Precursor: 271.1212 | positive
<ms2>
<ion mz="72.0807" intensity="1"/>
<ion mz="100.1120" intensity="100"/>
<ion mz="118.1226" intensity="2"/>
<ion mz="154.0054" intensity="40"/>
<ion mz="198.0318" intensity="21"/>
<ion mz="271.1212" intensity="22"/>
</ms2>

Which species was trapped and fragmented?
[M+H]+
Formula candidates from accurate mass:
C13H19ClN2O2 (+1.5 ppm), C9H20FN2O4P (-2.0 ppm), C8H20Cl2N6 (+4.7 ppm); 12 CHNOPSFCl formulas within 5 ppm
Molecular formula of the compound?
C13H19ClN2O2
Annotated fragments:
198.0318 C9H9ClNO2+, 154.0054 C7H5ClNO+, 100.1120 C6H14N+
Chemotaxonomic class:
Benzenoids > Benzene and substituted derivatives > Benzoic acids and derivatives
Canonical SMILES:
CCN(CC)CCOC(=O)c1ccc(N)cc1Cl
Best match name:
Chloroprocaine
MS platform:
Orbitrap ID-X
Energy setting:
NCE 20%
